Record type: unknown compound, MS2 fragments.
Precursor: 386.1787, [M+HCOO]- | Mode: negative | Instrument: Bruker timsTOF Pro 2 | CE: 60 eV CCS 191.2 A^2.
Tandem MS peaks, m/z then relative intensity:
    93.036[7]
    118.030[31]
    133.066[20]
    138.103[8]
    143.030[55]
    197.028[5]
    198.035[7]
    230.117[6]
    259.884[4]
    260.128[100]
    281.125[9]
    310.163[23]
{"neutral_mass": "341.1803", "precursor_ion": "C19H26F2NO5-", "fragments": "310.163 C17H22F2NO2-, 260.128 C15H18NO3-, 230.117 C14H16NO2-", "formula": "C18H25F2NO3", "rdbe": "6", "groups": "amide; benzene ring", "name": "N-{1-[4-(difluoromethoxy)phenyl]propyl}-2-(oxan-4-yl)propanamide", "smiles": "CCC(NC(=O)C(C)C1CCOCC1)c1ccc(OC(F)F)cc1"}
